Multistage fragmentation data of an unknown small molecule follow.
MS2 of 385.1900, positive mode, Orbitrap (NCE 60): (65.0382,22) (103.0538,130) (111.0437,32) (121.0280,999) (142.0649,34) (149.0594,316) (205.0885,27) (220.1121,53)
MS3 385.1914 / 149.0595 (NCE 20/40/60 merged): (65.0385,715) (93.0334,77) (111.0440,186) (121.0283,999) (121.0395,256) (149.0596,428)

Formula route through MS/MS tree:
C25H25N2O2+, minus C16H16N2 gives C9H9O2+
What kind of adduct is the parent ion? [M+H]+. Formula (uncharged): C25H24N2O2. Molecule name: 4-ethoxy-N-[2-(1H-indol-3-yl)-2-phenylethyl]benzamide. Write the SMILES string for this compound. O(CC)c1ccc(C(=O)NCC(c2ccccc2)c2c[nH]c3ccccc23)cc1.
